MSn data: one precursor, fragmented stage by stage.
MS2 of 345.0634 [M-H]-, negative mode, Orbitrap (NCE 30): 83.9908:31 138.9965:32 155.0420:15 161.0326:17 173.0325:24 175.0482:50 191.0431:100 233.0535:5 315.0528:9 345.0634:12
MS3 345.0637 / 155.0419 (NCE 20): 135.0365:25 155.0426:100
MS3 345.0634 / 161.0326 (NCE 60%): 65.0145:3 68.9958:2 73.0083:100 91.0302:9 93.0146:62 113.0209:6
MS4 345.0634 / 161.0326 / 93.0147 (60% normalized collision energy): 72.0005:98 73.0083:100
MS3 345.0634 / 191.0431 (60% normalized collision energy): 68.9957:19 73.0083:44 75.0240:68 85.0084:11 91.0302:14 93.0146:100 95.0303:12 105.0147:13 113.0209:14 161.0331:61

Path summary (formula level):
C13H12F3N4O2S-, minus C6H7FN2O2S gives C7H5F2N2-
C13H12F3N4O2S-, minus C7H8N2O2S gives C6H4F3N2-
1. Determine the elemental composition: C13H13F3N4O2S
2. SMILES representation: O=C(Cn1nc(C(F)(F)F)c2c1CCOC2)NCc1nccs1
